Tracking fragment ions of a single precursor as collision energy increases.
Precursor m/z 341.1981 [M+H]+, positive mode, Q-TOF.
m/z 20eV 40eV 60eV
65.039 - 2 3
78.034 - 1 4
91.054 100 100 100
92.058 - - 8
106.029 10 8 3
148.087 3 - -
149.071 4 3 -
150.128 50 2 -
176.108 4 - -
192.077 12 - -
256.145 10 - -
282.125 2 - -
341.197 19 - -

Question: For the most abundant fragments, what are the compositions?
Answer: 192.077 C9H10N3O2+, 150.128 C10H16N+, 106.029 C6H4NO+, 91.054 C7H7+
Question: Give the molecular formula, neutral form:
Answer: C19H24N4O2
Question: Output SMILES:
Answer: CC(C)N(Cc1ccccc1)C(=O)NCCNC(=O)c1cccnc1
